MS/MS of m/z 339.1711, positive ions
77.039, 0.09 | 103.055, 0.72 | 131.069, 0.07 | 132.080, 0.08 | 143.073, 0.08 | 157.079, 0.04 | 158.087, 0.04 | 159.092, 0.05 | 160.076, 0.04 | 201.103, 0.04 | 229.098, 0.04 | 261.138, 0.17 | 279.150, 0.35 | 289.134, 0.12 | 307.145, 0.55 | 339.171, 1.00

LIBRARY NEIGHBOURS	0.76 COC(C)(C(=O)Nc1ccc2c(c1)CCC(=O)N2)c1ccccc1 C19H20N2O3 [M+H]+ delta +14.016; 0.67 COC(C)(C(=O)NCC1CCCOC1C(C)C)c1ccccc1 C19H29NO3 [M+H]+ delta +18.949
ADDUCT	[M+H]+
FORMULA	C20H22N2O3
FRAGMENTS	307.145 C19H19N2O2+; 289.134 C19H17N2O+; 279.150 C18H19N2O+; 261.138 C18H17N2+; 103.055 C8H7+
DIAGNOSTIC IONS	77.039 = phenyl
SMILES	COC(C)(C(=O)Nc1ccc2c(c1)CCCC(=O)N2)c1ccccc1
NAME	2-methoxy-N-(2-oxo-2,3,4,5-tetrahydro-1H-1-benzazepin-7-yl)-2-phenylpropanamide
INSTRUMENT	Bruker timsTOF Pro 2
COLLISION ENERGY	20/40/60 eV combined
CCS	196.4
